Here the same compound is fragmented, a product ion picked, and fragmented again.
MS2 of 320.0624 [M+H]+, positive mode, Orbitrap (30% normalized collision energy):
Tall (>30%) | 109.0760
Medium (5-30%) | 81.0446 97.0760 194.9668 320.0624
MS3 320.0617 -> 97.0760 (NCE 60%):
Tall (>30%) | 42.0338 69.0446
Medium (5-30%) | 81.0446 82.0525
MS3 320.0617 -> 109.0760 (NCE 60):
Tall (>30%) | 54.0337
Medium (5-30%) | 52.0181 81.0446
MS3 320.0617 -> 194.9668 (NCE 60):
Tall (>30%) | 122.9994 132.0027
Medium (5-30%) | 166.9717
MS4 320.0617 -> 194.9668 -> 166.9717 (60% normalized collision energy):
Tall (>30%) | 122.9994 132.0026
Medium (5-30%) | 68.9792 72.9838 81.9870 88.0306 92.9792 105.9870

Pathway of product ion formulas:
C15H15ClN3OS+ -(C10H6ClNOS)-> C5H9N2+
C15H15ClN3OS+ -(C9H6ClNOS)-> C6H9N2+
C15H15ClN3OS+ -(C6H11N3)-> C9H4ClOS+ -(CO)-> C8H4ClS+
Question: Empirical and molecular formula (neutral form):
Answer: C15H14ClN3OS
Question: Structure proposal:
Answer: CCn1cc(CNC(=O)c2sc3ccccc3c2Cl)cn1
